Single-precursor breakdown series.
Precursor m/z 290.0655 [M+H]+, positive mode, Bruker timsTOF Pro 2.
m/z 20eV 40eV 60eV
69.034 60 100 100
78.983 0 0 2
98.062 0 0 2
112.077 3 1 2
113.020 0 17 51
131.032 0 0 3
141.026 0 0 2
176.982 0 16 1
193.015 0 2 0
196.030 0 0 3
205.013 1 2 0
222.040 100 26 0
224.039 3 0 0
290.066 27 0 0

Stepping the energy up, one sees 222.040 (C8H10F2NO2S+) lose its lead to 69.034 (C4H5O+).
Fragment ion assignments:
222.040 C8H10F2NO2S+; 176.982 C6H3F2O2S+; 113.020 C6H3F2+; 69.034 C4H5O+
Formula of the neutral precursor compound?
C12H13F2NO3S
Translate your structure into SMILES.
O=C(NCCS(=O)(=O)c1ccc(F)c(F)c1)C1CC1
